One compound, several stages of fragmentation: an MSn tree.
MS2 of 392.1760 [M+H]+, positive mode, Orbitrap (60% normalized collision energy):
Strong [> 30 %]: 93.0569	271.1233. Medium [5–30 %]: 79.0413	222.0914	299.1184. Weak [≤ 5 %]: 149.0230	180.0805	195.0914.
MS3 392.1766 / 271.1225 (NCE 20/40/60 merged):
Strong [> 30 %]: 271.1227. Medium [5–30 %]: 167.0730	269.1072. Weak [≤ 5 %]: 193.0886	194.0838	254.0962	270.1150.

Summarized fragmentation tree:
C26H22N3O+, minus C7H7NO gives C19H15N2+
{"formula": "C26H21N3O", "class": "Organoheterocyclic compounds > Indoles and derivatives", "smiles": "c1cccc(N2C(=O)C(Cc3ccncc3)(Cc3ccncc3)c3ccccc32)c1", "name": "Linopirdine"}
